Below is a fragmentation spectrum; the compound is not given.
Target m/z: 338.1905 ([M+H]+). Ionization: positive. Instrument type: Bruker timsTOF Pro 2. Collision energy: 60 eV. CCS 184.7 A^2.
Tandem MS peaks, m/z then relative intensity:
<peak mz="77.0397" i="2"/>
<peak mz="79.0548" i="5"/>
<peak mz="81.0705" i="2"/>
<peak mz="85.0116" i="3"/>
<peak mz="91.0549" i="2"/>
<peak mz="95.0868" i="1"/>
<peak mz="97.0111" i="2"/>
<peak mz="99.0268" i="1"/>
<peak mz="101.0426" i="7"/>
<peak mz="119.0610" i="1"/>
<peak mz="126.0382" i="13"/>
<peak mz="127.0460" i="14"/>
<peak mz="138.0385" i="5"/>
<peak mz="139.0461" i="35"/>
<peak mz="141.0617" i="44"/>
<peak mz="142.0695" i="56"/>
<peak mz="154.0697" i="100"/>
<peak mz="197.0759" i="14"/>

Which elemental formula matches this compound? C17H27N3O2S. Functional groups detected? urea, thiazole. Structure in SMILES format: CCc1nc(CCNC(=O)NC2CCCC3OCCC23)sc1C. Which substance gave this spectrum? 3-[2-(4-ethyl-5-methyl-1,3-thiazol-2-yl)ethyl]-1-(octahydro-1-benzofuran-4-yl)urea.
